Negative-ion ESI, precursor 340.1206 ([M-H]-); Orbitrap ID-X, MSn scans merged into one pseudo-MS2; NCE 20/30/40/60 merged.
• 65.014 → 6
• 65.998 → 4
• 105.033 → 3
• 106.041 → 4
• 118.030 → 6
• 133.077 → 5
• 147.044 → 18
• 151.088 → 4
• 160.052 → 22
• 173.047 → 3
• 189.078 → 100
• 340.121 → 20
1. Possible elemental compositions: C12H16F5N5O (+1.1 ppm), C10H24N5O4PS (-2.3 ppm), C17H16FN5O2 (-2.7 ppm); 28 CHNOPSFCl formulas within 5 ppm
2. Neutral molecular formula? C17H16FN5O2
3. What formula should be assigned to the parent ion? C17H15FN5O2-
4. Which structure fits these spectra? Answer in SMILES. O=C(NCc1ccc(F)cc1)N1CCc2nc3cc[nH]n3c(=O)c2C1
